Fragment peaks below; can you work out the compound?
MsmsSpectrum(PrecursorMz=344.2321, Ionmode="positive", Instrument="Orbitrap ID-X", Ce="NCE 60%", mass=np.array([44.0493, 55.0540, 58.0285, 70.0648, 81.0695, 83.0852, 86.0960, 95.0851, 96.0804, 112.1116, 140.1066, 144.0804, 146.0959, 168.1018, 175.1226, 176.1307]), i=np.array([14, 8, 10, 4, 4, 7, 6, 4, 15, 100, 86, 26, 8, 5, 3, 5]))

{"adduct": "[M+H]+", "neutral_mass": "343.2260", "formula": "C20H29N3O2", "rdbe": "8", "smiles": "O=C1CCCCCCN1CC(=O)N1CCCCCC1c1ccncc1"}
